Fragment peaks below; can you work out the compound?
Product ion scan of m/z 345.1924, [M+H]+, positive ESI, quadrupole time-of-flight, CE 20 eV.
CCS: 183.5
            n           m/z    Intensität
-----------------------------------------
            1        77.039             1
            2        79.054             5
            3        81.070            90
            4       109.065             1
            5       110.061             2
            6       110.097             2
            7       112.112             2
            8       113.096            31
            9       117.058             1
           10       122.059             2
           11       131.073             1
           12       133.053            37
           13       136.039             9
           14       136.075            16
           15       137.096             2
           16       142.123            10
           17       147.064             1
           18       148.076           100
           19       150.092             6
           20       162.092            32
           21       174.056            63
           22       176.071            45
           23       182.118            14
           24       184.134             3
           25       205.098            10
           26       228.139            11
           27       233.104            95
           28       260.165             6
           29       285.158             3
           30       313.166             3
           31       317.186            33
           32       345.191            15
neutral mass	344.1848
precursor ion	C18H25N4O3+
fragments	233.104 C11H13N4O2+, 150.092 C9H12NO+, 142.123 C8H16NO+, 136.075 C8H10NO+, 133.053 C6H5N4+, 113.096 C7H13O+, 81.070 C6H9+, 79.054 C6H7+
formula	C18H24N4O3
rdbe	9
groups	amide; methoxy; benzene ring
smiles	COc1ccc(-n2cc(C(=O)N(C)C3CCC(OC)CC3)nn2)cc1
name	N-(4-methoxycyclohexyl)-1-(4-methoxyphenyl)-N-methyl-1H-1,2,3-triazole-4-carboxamide
